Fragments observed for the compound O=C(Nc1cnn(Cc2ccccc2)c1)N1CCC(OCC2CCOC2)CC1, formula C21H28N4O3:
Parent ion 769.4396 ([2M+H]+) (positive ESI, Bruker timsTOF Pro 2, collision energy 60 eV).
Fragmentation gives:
big peaks [above 30% of base peak]: 385.2234 [C21H29N4O3+],200.0826 [C11H10N3O+],110.0602 [C6H8NO+],91.0543 [C7H7+],83.0498 [C5H7O+]
mid-size peaks [5-30%]: 283.1555 [C16H19N4O+],241.1092 [C13H13N4O+],212.1308,186.1488 [C10H20NO2+],128.0703 [C6H10NO2+],112.0759 [C6H10NO+],85.0659 [C5H9O+],84.0820 [C5H10N+]
small peaks [below 5%]: 84.0910
CCS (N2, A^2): 280.1
